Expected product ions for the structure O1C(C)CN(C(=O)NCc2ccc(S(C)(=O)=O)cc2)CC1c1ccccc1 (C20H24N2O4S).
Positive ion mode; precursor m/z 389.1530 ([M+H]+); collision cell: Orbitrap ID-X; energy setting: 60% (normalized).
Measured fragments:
mz,intensity,formula
160.1121,43,C11H14N+
143.0855,9,C11H11+
132.0807,5,C9H10N+
131.0853,5,C10H11+
131.0729,13,C9H9N+
130.0650,22,C9H8N+
128.0620,34,C10H8+
120.0807,5,C8H10N+
119.0728,10,C8H9N+
118.0650,43,C8H8N+
117.0697,6,C9H9+
107.0489,20,C7H7O+
105.0697,100,C8H9+
103.0540,12,C8H7+
91.0540,39,C7H7+
79.0539,9,C6H7+
